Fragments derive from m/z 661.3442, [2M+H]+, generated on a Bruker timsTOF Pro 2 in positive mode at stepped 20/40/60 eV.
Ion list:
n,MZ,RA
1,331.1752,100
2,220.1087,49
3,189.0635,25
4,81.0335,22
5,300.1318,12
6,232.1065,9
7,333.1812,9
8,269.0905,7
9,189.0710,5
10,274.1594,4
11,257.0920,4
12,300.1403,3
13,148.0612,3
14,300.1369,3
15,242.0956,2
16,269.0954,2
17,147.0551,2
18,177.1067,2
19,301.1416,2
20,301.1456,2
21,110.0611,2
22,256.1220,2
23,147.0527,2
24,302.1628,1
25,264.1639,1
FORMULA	C17H22N4O3
FRAGMENTS	331.1752 C17H23N4O3+; 232.1065 C12H14N3O2+; 220.1087 C11H14N3O2+; 81.0335 C5H5O+
SMILES	CN(Cc1ccco1)C(=O)C1CCC(=O)N(C)C1c1ccnn1C
